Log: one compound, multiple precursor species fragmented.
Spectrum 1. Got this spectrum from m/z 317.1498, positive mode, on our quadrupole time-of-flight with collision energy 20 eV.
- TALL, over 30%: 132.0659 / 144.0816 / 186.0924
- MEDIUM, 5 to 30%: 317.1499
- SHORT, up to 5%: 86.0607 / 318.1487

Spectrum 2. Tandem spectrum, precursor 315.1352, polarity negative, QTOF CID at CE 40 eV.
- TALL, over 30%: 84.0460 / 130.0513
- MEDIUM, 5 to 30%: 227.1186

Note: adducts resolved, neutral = 316.1425 from 317.1498 as [M+H]+, 316.1425 from 315.1352 as [M-H]-.
FORMULA: C17H20N2O4
FRAGMENTS: from the [M+H]+ precursor, 186.0924 C12H12NO+; 144.0816 C10H10N+; 132.0659 C5H10NO3+
NAME: 4-[3-(7-methyl-1H-indol-3-yl)propanoyl]morpholine-2-carboxylic acid
SMILES: Cc1cccc2c(CCC(=O)N3CCOC(C(=O)O)C3)c[nH]c12
